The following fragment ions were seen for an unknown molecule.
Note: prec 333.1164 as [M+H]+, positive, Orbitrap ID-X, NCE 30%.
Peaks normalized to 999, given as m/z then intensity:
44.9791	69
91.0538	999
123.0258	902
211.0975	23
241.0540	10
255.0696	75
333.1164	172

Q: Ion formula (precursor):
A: C19H17N4S+
Q: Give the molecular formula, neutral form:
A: C19H16N4S
Q: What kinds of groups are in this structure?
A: benzene ring, pyrazole
Q: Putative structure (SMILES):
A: Cn1nc(-c2ccccc2)c2c(=S)n(Cc3ccccc3)ncc21
